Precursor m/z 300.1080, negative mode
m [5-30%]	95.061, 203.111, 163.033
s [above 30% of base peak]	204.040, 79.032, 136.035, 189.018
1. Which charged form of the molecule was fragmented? [M-H]-
2. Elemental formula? C12H14F3N5O
3. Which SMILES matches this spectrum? Cc1cc(C(=O)Nc2c(C)c(C(F)(F)F)nn2C)n(C)n1
4. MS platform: Bruker timsTOF Pro 2
5. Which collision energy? 60 eV
6. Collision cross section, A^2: 167.6
